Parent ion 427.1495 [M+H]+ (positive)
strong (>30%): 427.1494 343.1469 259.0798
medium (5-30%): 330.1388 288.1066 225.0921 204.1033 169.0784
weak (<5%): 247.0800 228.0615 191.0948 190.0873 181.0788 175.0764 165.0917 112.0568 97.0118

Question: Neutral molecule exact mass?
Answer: 426.1413
Question: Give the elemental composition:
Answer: C23H23FN2O3S
Question: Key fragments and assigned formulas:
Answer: 169.0784 C8H13N2S+
Question: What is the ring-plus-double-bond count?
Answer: 13
Question: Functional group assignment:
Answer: amide; methoxy; tertiary amine; benzene ring; thiophene; aryl fluoride
Question: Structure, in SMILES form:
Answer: COc1cc2c(cc1OC)C(c1cccs1)N(CC(=O)Nc1ccccc1F)CC2
Question: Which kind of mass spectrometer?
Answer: Bruker timsTOF Pro 2
Question: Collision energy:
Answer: 20 eV
Question: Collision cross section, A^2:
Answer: 203.7
